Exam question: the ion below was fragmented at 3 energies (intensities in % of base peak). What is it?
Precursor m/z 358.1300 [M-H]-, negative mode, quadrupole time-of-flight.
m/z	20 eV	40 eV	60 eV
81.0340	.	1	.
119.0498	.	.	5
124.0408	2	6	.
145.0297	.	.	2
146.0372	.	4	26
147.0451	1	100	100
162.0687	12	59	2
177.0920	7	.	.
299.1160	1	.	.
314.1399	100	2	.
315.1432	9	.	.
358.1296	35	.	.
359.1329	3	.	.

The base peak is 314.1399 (C18H20NO4-) when the collision energy is low and 147.0451 (C9H7O2-) when it is high.
{"fragments": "314.1399 C18H20NO4-, 162.0687 C10H10O2-, 147.0451 C9H7O2-, 146.0372 C9H6O2-", "formula": "C19H21NO6", "smiles": "COc1cc2c(cc1OC)C(CC(=O)O)N(C(=O)c1ccoc1C)CC2"}
